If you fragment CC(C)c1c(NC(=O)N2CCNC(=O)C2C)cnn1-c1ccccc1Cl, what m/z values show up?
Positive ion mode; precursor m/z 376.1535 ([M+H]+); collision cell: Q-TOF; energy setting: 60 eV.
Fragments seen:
111.000 | 12
113.072 | 11
130.053 | 18
138.011 | 49
150.011 | 11
156.059 | 17
157.067 | 24
158.049 | 32
165.023 | 33
169.077 | 62
177.023 | 24
183.092 | 24
184.094 | 18
185.061 | 41
192.031 | 12
212.083 | 21
219.069 | 14
220.028 | 100
246.044 | 27
262.075 | 20
CCS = 192.0
